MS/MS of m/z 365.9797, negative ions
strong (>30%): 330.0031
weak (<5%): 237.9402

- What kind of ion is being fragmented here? [M+Cl]-
- Candidate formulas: C13H14ClNO3S2 (-0.2 ppm), C9H10ClF3N3O3P (+0.8 ppm), C12H6N5O5P (-1.1 ppm), C12H10ClNO8 (+2.4 ppm); 48 CHNOPSFCl formulas within 5 ppm
- Provide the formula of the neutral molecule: C13H14ClNO3S2
- Parent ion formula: C13H14Cl2NO3S2-
- Main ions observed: 330.0031 C13H13ClNO3S2-; 237.9402 C6H5ClNO3S2-
- Characteristic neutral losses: ClH (hydrogen chloride) to 330.0031
- Groups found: alcohol, sulfonamide, benzene ring, thiophene, aryl chloride
- Any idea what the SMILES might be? O=S(=O)(NCC(O)Cc1ccccc1)c1ccc(Cl)s1
- MS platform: Orbitrap ID-X
- Which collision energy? 20% (normalized)
